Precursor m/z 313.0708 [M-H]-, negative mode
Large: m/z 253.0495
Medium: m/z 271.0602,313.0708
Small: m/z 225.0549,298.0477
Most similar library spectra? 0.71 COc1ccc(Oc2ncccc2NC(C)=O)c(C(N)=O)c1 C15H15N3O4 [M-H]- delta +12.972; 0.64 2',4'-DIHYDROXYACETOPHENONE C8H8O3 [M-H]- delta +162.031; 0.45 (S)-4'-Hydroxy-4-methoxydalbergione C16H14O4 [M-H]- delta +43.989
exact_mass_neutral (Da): 314.0790
Give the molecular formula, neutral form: C17H14O6
Annotate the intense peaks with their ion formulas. 298.0477 C16H10O6-, 271.0602 C15H11O5-, 253.0495 C15H9O4-
Compound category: Phenylpropanoids and polyketides > Flavonoids
npclassifier: Shikimates and Phenylpropanoids > Flavonoids > Dihydroflavonols
Compound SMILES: CC(=O)OC1C(=O)c2c(O)cc(O)cc2OC1c1ccccc1
Instrument: Orbitrap ID-X
CE: NCE 30
